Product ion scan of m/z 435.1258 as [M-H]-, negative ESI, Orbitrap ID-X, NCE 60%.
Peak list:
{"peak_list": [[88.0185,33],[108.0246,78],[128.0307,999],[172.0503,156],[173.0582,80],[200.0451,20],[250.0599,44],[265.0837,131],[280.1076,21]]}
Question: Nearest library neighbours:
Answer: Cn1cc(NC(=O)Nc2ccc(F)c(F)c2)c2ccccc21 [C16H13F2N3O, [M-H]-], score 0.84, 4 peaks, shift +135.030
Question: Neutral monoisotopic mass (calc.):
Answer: 436.1347
Question: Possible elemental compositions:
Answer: C16H26FN4O5PS (-3.4 ppm), C23H18F2N4O3 (-3.7 ppm), C12H23F3N6O6S (-4.8 ppm); 130 CHNOPSFCl formulas within 5 ppm
Question: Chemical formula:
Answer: C23H18F2N4O3
Question: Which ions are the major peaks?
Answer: 173.0582 C9H7N3O-; 172.0503 C9H6N3O-; 128.0307 C6H4F2N-; 108.0246 C6H3FN-; 88.0185 C6H2N-
Question: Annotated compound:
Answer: 1-(2,5-Difluorophenyl)-3-(3-(4-methoxyphenyl)-2-methyl-4-oxo-3,4-dihydroquinazolin-6-yl)urea
Question: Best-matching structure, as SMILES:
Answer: COc1ccc(-n2c(C)nc3ccc(NC(=O)Nc4cc(F)ccc4F)cc3c2=O)cc1
